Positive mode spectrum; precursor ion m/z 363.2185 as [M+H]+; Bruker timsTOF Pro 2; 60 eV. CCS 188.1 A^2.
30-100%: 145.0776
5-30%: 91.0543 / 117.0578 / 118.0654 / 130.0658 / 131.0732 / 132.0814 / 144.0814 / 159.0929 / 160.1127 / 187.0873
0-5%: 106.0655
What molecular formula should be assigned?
C22H26N4O
What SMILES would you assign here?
Cc1cccc2[nH]c(CCC(=O)NCC3CCN(C)c4ccccc43)nc12
